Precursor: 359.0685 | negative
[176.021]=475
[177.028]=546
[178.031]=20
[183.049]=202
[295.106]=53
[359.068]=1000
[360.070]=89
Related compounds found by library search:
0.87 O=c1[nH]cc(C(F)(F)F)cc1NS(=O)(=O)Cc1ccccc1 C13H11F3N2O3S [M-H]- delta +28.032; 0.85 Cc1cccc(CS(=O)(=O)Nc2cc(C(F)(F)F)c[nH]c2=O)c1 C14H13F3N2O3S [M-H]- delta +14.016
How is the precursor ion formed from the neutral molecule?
[M-H]-
Chemical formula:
C15H15F3N2O3S
Which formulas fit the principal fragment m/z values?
183.049 C9H11O2S-; 177.028 C6H4F3N2O-
Elucidated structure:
c1(CS(=O)(=O)Nc2cc(C(F)(F)F)c[nH]c2=O)ccc(CC)cc1
What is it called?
1-(4-ethylphenyl)-N-[2-oxo-5-(trifluoromethyl)-1,2-dihydropyridin-3-yl]methanesulfonamide
MS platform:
Bruker timsTOF Pro 2
Which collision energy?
20 eV
CCS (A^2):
171.3
